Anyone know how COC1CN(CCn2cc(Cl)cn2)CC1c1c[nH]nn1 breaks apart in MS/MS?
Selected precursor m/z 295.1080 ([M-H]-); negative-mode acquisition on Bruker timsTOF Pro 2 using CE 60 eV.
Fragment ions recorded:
LARGE: 100.992 [C3H2ClN2-] | MEDIUM: 94.042 [C4H4N3-]	107.049 [C7H7O-] | SMALL: 93.045 [C5H5N2-]	108.059	120.057 [C6H6N3-]
CCS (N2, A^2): 169.4
